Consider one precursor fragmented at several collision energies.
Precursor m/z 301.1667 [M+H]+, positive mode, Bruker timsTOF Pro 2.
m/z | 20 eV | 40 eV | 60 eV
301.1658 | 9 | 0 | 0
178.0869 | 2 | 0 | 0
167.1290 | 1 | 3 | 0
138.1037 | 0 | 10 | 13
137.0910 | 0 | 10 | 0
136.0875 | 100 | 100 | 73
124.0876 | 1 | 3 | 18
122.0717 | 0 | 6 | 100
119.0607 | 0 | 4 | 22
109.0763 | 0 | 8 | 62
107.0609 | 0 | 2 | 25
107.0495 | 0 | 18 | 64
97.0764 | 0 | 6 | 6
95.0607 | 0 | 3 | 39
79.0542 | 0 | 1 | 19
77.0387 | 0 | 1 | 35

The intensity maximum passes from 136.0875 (C7H10N3+) at low energy to 122.0717 (C6H8N3+) at high energy.
Assigned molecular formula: C16H20N4O2. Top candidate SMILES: n1cc(CN(C)C(=O)Cc2ccccc2O)cnc1N(C)C.
